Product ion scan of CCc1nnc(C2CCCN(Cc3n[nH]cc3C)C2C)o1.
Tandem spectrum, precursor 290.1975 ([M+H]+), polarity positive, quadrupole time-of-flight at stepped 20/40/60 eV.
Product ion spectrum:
• 95.061=43 <C5H7N2+>
• 140.119=5 <C7H14N3+>
• 153.103=61 <C8H13N2O+>
• 179.118=5 <C10H15N2O+>
• 196.145=61 <C10H18N3O+>
• 290.199=100 <C15H24N5O+>
CCS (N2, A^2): 169.3
